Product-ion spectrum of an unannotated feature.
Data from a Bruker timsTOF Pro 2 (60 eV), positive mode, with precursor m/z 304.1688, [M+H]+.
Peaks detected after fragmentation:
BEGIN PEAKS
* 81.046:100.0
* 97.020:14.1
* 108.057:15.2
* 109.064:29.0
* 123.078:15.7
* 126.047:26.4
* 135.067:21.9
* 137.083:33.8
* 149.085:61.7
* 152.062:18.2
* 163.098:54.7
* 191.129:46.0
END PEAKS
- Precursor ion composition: C14H19FN7+
- Going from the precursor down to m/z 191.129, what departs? C4H4FN3
- Molecular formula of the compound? C14H18FN7
- Which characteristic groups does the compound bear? aniline nitrogen; pyrrolidine; pyrimidine; aryl fluoride
- Top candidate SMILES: CNc1cc(N2CCCC2CNc2cc(F)ncn2)ncn1
